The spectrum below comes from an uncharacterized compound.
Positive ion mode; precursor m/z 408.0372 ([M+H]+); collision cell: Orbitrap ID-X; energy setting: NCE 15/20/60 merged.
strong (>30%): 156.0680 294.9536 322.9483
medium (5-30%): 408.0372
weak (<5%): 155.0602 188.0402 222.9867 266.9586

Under [M+H]+, neutral M equals 408.0372 - 1.0073 = 407.0299 Da.
Allowing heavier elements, C17H18BrN3O2S fits at -0.9 ppm (RDBE 10).
Interpreting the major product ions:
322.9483 C12H8BrN2O2S+, loss of C5H11N
294.9536 C11H8BrN2OS+, loss of C6H11NO
266.9586 C10H8BrN2S+, loss of C7H11NO2
Fragmentation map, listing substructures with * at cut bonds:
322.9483 *C(=O)CSc1nccn(-c2ccc(Br)cc2)c1=O
294.9536 *CSc1nccn(-c2ccc(Br)cc2)c1=O
Formula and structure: C17H18BrN3O2S; O=C(CSc1nccn(-c2ccc(Br)cc2)c1=O)NC1CCCC1
